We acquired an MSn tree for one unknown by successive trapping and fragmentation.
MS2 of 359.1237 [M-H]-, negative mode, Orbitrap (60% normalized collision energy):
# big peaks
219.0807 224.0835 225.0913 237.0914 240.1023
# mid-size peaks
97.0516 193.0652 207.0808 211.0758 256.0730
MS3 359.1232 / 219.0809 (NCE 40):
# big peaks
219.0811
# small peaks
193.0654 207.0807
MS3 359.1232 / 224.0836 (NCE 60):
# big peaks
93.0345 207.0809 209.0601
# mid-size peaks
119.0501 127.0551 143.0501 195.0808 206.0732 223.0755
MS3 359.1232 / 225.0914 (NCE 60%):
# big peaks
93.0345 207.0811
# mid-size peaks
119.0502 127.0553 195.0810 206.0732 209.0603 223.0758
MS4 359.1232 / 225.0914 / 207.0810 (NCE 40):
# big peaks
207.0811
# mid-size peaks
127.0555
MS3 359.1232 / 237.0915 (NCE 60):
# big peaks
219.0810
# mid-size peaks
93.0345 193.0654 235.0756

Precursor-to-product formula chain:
C18H19N2O6-, minus C3H7N2O4 gives C15H12O2-
C18H19N2O6-, minus C3H6N2O4 gives C15H13O2-, minus H2O gives C15H11O-
C18H19N2O6-, minus C2H6N2O4 gives C16H13O2-
1. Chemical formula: C18H20N2O6
2. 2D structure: NC(Cc1ccc(O)c(-c2cc(CC(N)C(=O)O)ccc2O)c1)C(=O)O
3. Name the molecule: L,L-dityrosine
